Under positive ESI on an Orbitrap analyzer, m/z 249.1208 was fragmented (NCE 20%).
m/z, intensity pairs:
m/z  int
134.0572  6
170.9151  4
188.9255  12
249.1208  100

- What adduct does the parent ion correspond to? [M+Na]+
- So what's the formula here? C11H18N2O3
- Assign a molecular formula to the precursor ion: C11H18N2NaO3+
- Calc. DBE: 4
- Deduced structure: O=C(O)C1CCN(C(=O)N2CCCC2)CC1
